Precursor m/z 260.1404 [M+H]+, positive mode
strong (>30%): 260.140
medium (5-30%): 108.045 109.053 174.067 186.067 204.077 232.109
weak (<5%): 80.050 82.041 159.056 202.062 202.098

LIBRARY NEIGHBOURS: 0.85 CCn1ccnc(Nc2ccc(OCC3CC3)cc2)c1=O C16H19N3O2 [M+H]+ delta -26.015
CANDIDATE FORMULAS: C14H17N3O2 (+4.0 ppm), C8H19F2N3O4 (-4.8 ppm), C11H21ClF3N (+6.4 ppm), C9H15F2N7 (-9.9 ppm); 14 CHNOPSFCl formulas within 10 ppm
FORMULA: C14H17N3O2
FRAGMENTS: 232.109 C12H14N3O2+; 204.077 C10H10N3O2+; 109.053 C6H7NO+
SMILES: CCOc1ccc(Nc2nccn(CC)c2=O)cc1
INSTRUMENT: Bruker timsTOF Pro 2
COLLISION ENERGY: stepped 20/40/60 eV
